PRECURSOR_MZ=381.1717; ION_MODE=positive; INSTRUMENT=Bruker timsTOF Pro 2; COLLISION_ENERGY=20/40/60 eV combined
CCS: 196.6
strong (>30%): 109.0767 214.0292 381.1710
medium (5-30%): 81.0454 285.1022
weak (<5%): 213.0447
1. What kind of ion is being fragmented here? [M+H]+
2. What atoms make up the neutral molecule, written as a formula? C16H24N6O3S
3. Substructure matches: amide; sulfonamide; pyrazole
4. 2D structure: CCn1cc(CN(C(=O)c2cc3n(n2)CCN(C)S3(=O)=O)C(C)C)cn1
